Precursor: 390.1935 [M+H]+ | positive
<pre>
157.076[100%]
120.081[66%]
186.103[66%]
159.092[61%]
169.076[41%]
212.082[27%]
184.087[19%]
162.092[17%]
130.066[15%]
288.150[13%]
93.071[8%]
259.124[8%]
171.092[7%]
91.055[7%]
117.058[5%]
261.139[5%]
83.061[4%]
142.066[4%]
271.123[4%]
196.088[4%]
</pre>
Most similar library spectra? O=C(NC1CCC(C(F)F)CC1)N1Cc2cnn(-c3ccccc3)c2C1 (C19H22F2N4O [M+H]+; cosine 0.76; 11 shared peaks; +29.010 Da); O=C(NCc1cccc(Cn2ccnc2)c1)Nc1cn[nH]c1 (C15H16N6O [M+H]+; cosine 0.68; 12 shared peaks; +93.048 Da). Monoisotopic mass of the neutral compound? 389.1852. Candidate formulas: C22H23N5O2 (+2.7 ppm), C14H24F5N5O2 (+3.1 ppm), C19H27ClF3N3 (+4.3 ppm); 76 CHNOPSFCl formulas within 10 ppm. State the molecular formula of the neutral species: C22H23N5O2. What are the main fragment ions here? 186.103 C11H12N3+; 157.076 C10H9N2+; 120.081 C8H10N+. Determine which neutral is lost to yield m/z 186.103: C11H12N2O2. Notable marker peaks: 91.055 = benzyl/tropylium. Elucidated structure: CC(=O)NCc1ccc(CNC(=O)N2Cc3cnn(-c4ccccc4)c3C2)cc1. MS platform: Bruker timsTOF Pro 2. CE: 40 eV. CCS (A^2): 181.3.
